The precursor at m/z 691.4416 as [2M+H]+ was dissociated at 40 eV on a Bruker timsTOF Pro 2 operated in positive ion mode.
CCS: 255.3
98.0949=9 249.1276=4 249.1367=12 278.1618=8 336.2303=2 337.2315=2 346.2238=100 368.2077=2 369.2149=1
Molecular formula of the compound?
C18H27N5O2
Annotated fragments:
346.2238 C18H28N5O2+, 278.1618 C13H20N5O2+, 98.0949 C6H12N+
Molecular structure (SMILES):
O=C(C1CC(=O)N(C2CCCC2)C1)N1CCC(Cn2cncn2)CC1
Substance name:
1-cyclopentyl-4-{4-[(1H-1,2,4-triazol-1-yl)methyl]piperidine-1-carbonyl}pyrrolidin-2-one
